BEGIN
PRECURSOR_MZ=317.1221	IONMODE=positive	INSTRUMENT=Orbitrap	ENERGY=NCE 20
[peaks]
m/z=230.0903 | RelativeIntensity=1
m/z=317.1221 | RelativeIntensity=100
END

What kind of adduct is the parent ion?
[M+H]+
Based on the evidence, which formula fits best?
C13H15F3N4O2
Annotated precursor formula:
C13H16F3N4O2+
Give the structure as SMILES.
Cc1nc(N2CCC(N3CCOC3=O)C2)cc(C(F)(F)F)n1
